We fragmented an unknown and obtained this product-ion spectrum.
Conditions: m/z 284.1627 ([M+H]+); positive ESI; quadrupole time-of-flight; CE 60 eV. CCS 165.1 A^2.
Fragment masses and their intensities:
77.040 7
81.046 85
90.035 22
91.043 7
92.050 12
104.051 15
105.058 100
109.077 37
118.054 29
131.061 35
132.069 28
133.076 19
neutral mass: 283.1545
precursor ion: C14H18N7+
fragments: 109.077 C6H9N2+, 105.058 C7H7N+, 104.051 C7H6N+, 90.035 C6H4N+, 81.046 C4H5N2+
diagnostic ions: 77.040 = phenyl
formula: C14H17N7
rdbe: 10
groups: aniline nitrogen; benzene ring; pyrazole
smiles: CCn1cc(CNc2cccc(-c3nnnn3C)c2)cn1
